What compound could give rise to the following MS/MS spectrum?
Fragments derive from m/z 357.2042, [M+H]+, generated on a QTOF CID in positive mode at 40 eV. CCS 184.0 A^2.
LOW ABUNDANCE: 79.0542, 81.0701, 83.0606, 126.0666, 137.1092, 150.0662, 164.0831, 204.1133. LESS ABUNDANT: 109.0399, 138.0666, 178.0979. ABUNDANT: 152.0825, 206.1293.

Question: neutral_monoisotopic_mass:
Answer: 356.1961
Question: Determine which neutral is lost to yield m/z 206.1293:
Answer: C7H9N3O
Question: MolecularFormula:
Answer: C18H24N6O2
Question: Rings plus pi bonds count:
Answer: 10
Question: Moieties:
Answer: amide; methoxy; aniline nitrogen; pyrimidine
Question: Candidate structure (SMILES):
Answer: COc1ccnc(N2CCCC(N(Cc3cncnc3)C(C)=O)CC2)n1
